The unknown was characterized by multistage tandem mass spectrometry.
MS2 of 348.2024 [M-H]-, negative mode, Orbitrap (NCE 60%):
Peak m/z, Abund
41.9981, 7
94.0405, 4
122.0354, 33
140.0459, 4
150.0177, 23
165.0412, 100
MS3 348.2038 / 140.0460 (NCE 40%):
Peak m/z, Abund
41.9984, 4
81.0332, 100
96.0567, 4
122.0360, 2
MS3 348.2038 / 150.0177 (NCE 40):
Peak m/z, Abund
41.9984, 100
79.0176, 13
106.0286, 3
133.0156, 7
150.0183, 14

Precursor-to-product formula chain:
C17H26N5O3-, minus C12H24NO gives C5H2N4O2-
FORMULA: C17H27N5O3
SMILES: CC(C)CN(CC(C)C)C(=O)CCn1c(=O)c2[nH]cnc2n(C)c1=O
